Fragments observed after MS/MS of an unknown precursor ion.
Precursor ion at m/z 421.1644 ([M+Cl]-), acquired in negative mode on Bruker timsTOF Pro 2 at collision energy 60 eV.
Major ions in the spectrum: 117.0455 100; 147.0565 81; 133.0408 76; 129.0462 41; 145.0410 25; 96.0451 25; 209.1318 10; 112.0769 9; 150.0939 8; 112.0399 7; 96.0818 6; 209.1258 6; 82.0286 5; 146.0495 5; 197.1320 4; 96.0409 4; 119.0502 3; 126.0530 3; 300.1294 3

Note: [M+Cl]- assumed; M = 421.1644 - 34.9694 = 386.1950 Da.
Accurate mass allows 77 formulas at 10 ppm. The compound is C20H26N4O4 (-1.1 ppm, 10 rings plus double bonds).
Fragment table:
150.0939 C9H12NO-, loss of C11H14ClN3O3
147.0565 C8H7N2O-, loss of C12H19ClN2O3
145.0410 C8H5N2O-, loss of C12H21ClN2O3
133.0408 C7H5N2O-, loss of C13H21ClN2O3
129.0462 C8H5N2-, loss of C12H21ClN2O4
117.0455 C7H5N2-, loss of C13H21ClN2O4
112.0769 C6H10NO-, loss of C14H16ClN3O3
112.0399 C5H6NO2-, loss of C15H20ClN3O2
96.0451 C5H6NO-, loss of C15H20ClN3O3
Fragments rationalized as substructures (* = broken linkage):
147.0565 *N1CC(=O)Nc2ccccc21
145.0410 *N1CC(=O)Nc2ccccc21
112.0769 *C(O)C1CCN(*)CC1
112.0399 *C(O)C(=O)NC1CC1
This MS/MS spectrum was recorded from O=C1CN(C(=O)CN2CCC(C(O)C(=O)NC3CC3)CC2)c2ccccc2N1, which has the formula C20H26N4O4.
